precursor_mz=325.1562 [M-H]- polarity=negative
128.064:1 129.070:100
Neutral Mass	326.1630
Candidate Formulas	C19H22N2O3 (+1.3 ppm), C14H25F3N2OS (-1.5 ppm), C19H22F4 (-7.0 ppm); 39 CHNOPSFCl formulas within 10 ppm
Formula	C19H22N2O3
Smiles	COc1cc(CNC(=O)NC2(C)Cc3ccccc3C2)ccc1O
Instrument	Bruker timsTOF Pro 2
Collision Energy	40 eV
Ccs	180.6
